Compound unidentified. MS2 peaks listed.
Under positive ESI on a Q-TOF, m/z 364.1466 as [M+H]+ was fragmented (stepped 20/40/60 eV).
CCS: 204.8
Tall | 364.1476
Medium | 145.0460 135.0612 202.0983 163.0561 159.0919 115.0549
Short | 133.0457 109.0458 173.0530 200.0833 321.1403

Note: [M+H]+ assumed; M = 364.1466 - 1.0073 = 363.1393 Da.
formula_candidates=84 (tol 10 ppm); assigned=C21H18FN3O2; error=+2.8 ppm; rdbe=14
Interpreting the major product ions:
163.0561 C10H8FO+, loss of C11H11N3O
159.0919 C10H11N2+, loss of C11H8FNO2
145.0460 C10H6F+, loss of C11H13N3O2
135.0612 C9H8F+, loss of C12H11N3O2
133.0457 C9H6F+, loss of C12H13N3O2
On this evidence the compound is 2-(4-fluorophenyl)-N-{4-[(4-methylpyrimidin-2-yl)oxy]phenyl}cyclopropane-1-carboxamide (C21H18FN3O2), SMILES Cc1ccnc(Oc2ccc(NC(=O)C3CC3c3ccc(F)cc3)cc2)n1.
